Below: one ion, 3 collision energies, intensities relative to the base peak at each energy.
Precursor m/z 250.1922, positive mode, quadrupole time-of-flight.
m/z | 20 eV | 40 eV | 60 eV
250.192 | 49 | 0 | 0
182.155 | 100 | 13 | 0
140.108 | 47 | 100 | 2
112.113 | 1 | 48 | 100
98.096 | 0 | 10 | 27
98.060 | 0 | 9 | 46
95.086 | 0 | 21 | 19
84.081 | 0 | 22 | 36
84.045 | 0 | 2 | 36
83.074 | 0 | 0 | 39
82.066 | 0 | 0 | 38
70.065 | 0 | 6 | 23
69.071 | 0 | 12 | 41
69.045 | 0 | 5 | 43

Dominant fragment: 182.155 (C11H20NO+) at low energy, 112.113 (C7H14N+) at high energy.
ADDUCT	[M+H]+
FRAGMENTS	182.155 C11H20NO+, 140.108 C8H14NO+, 112.113 C7H14N+, 98.096 C6H12N+, 98.060 C5H8NO+, 95.086 C7H11+, 84.081 C5H10N+, 84.045 C4H6NO+
FORMULA	C14H23N3O
SMILES	C(C)(CC(=O)N1CCCCCCC1)n1ccnc1
